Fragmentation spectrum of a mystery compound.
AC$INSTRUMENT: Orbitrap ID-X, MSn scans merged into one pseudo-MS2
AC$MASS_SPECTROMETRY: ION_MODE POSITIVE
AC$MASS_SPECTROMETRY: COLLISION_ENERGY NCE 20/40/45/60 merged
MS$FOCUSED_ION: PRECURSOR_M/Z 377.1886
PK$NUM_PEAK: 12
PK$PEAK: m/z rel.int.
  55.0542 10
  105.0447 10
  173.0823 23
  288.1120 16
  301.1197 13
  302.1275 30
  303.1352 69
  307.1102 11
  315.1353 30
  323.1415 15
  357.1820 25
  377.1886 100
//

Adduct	[M+H]+
Formula	C21H21FN6
Groups	aniline nitrogen; benzene ring; pyridine; imidazole; aryl fluoride
Smiles	Cc1c(F)c(Nc2ccc(-c3cn(C)cn3)cn2)cc2c1ncn2CC1CC1
